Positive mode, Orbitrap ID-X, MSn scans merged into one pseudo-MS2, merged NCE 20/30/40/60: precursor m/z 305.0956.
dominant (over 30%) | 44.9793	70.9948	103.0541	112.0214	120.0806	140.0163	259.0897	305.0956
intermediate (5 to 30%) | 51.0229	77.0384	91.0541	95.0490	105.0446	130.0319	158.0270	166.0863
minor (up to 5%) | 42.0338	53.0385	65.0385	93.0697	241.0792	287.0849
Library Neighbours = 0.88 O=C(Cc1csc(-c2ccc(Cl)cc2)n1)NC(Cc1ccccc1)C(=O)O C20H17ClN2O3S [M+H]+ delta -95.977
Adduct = [M+H]+
Candidate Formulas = C15H16N2O3S (+0.5 ppm), C12H20ClF3OS (+2.5 ppm), C18H12F4 (+2.7 ppm); 31 CHNOPSFCl formulas within 5 ppm
Formula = C15H16N2O3S
Name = EiM08-15093
Smiles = c1(C)nc(CC(=O)NC(Cc2ccccc2)C(=O)O)cs1
